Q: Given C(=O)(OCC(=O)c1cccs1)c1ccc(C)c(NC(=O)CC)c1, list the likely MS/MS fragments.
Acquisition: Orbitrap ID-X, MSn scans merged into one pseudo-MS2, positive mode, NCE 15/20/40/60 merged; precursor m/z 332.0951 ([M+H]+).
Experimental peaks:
```
    picco 190.0861 int. 999
    picco 79.0540 int. 291
    picco 162.0911 int. 287
    picco 106.0649 int. 247
    picco 57.0333 int. 189
    picco 77.0384 int. 138
    picco 95.0490 int. 81
    picco 107.0488 int. 72
    picco 147.0676 int. 55
    picco 180.1018 int. 43
    picco 134.0598 int. 42
    picco 51.0229 int. 32
```
